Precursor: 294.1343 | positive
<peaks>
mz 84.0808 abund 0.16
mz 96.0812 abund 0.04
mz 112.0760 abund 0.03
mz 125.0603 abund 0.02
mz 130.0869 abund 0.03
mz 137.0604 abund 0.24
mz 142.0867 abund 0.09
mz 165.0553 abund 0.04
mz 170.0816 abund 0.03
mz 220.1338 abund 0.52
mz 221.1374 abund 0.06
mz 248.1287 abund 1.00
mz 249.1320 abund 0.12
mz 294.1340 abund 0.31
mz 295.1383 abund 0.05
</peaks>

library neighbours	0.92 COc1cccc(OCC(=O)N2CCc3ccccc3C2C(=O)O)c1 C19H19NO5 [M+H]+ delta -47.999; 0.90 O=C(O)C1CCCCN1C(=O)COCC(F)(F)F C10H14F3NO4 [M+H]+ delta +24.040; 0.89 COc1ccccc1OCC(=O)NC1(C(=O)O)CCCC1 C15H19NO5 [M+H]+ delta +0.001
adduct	[M+H]+
formula	C15H19NO5
groups	carboxylic acid; amide; methoxy; benzene ring; pyrrolidine
smiles	COc1cccc(OCC(=O)N2CCCC2(C)C(=O)O)c1
instrument	Bruker timsTOF Pro 2
collision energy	20 eV
ccs	170.6
